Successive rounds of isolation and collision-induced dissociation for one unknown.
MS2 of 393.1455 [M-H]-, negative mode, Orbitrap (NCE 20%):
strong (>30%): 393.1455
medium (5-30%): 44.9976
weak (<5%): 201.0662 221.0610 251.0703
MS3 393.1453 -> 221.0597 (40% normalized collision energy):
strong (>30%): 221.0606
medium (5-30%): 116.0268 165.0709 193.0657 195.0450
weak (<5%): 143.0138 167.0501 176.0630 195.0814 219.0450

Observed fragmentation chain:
C22H21N2O5- -(C7H12N2O3)-> C15H9O2-
- Which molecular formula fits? C22H22N2O5
- Output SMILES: CN(C)CCN1C(=O)C(=O)C(=C(O)c2ccccc2)C1c1ccc2c(c1)OCO2
